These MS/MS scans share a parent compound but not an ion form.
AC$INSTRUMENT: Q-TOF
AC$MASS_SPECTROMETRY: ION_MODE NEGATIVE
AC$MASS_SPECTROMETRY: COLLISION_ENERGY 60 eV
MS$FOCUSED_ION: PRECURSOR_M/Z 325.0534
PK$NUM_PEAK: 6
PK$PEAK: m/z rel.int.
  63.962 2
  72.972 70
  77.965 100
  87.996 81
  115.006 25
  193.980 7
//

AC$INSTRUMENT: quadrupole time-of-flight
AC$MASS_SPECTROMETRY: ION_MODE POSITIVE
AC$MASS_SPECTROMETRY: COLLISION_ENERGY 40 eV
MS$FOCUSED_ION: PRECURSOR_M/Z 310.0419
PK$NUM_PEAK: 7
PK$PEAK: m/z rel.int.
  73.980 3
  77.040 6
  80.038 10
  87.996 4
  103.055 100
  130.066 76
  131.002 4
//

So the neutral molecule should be 326.0607 from 325.0534 as [M-H]-, 326.0612 from 310.0419 as [M+H-NH3]+.
formula: C13H15ClN4O2S
fragments: from the [M+H-NH3]+ precursor, 130.066 C9H8N+, 103.055 C8H7+, 80.038 C4H4N2+, 77.040 C6H5+
smiles: Cn1ncc(Cl)c1S(=O)(=O)NC1Cc2ccccc2C1N
